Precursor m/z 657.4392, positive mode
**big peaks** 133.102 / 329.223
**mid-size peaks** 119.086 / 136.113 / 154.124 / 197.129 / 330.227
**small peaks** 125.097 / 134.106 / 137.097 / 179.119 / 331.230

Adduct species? [2M+H]+
Molecular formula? C20H28N2O2
Proposed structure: Cc1cccc(C(C)NC(=O)NCC23CC2COC32CCC2)c1C
MS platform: Bruker timsTOF Pro 2
Energy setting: 20/40/60 eV combined
CCS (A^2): 265.7
